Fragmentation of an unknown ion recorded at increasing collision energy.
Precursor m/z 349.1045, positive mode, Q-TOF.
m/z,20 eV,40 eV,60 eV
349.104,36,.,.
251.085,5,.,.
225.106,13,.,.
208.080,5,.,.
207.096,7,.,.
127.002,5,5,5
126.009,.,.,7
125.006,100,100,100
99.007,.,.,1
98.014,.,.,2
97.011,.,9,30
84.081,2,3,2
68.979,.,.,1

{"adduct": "[M+H]+", "formula": "C17H20N2O2S2", "smiles": "Cc1ccc(C(=O)NC2CCN(C(=O)Cc3cccs3)CC2)s1"}
